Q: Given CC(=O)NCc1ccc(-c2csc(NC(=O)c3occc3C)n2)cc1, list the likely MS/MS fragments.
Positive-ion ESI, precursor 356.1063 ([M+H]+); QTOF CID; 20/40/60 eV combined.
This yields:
{"moz": [81.0345,109.0291,215.0279,285.0696,297.0701,356.1070], "i": [3,100,5,7,83,33], "annotation": ["C5H5O+","C6H5O2+","C11H7N2OS+","C15H13N2O2S+","C16H13N2O2S+","C18H18N3O3S+"]}
